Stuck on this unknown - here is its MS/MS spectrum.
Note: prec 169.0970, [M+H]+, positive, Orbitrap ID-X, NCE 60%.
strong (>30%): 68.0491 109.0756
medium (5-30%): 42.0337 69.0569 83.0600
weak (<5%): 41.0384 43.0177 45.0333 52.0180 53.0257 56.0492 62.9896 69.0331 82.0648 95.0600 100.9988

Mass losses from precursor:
C2H4O2 (acetic acid) to 109.0756, C3H6O2 (C3H6O2 (methyl acetate or propionic acid)) to 95.0600
Molecular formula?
C8H12N2O2
Putative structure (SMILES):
Cc1n[nH]c(C)c1CCC(=O)O
